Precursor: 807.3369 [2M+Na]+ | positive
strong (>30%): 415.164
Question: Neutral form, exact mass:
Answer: 392.1736
Question: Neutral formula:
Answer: C23H24N2O4
Question: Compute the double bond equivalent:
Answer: 13
Question: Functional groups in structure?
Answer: amide; benzene ring; furan
Question: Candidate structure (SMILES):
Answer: CCC(NC(=O)COc1cccc(NC(=O)c2ccco2)c1)c1ccc(C)cc1
Question: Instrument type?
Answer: Bruker timsTOF Pro 2
Question: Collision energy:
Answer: 60 eV
Question: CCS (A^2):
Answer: 273.7
